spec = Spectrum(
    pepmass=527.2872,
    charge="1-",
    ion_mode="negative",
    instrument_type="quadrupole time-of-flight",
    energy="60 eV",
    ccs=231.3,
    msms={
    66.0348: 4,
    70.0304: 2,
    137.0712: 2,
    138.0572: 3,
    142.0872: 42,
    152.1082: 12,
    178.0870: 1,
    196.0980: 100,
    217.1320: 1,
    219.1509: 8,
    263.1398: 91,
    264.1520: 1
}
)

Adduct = [2M-H]-
Formula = C14H20N2O3
Fragments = 263.1398 C14H19N2O3-; 196.0980 C10H14NO3-; 142.0872 C7H12NO2-
Smiles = O=C(CCn1cccc1)NC1CCC(C(=O)O)CC1
